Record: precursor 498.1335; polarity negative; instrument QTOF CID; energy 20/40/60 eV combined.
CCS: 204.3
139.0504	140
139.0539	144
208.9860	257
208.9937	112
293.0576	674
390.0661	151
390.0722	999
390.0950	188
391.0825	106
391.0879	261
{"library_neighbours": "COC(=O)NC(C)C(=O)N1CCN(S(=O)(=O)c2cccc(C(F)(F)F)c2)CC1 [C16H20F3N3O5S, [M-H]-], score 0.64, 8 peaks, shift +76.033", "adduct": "[M-H]-", "candidate_formulas": "C18H23F5N5O4P (0.0 ppm), C22H24F3N3O5S (+3.8 ppm), C18H28Cl2F5N3O3 (-4.0 ppm); 385 CHNOPSFCl formulas within 10 ppm", "formula": "C22H24F3N3O5S", "fragments": "293.0576 C11H12F3N2O2S-; 139.0504 C6H7N2O2-", "rdbe": "11", "smiles": "c1cc(C(F)(F)F)cc(S(=O)(=O)N2CCN(C(=O)C(C)NC(=O)OCc3ccccc3)CC2)c1"}
